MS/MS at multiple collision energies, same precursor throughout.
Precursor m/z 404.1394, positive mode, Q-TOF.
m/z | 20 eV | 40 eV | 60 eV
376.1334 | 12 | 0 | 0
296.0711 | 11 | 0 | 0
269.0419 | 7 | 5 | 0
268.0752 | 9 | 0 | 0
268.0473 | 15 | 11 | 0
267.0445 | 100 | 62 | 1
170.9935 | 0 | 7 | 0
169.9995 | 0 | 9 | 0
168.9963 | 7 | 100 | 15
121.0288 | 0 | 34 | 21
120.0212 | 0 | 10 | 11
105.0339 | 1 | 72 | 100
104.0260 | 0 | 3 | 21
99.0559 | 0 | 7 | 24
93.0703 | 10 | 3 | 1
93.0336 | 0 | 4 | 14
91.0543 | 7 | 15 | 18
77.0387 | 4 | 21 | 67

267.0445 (C11H11N2O4S+) dominates at low energy and 105.0339 (C7H5O+) at high energy.
ADDUCT: [M+H]+
FRAGMENTS: 376.1334 C18H22N3O4S+; 296.0711 C12H14N3O4S+; 267.0445 C11H11N2O4S+; 168.9963 C7H5O3S+; 105.0339 C7H5O+; 104.0260 C5H2N3+; 99.0559 C4H7N2O+; 91.0543 C7H7+
FORMULA: C18H21N5O4S
SMILES: C#CCCC1(CCNC(=O)c2cccc(S(=O)(=O)N3CCNC(=O)C3)c2)N=N1
NAME: N-{2-[3-(but-3-yn-1-yl)-3H-diazirin-3-yl]ethyl}-3-[(3-oxopiperazin-1-yl)sulfonyl]benzamide
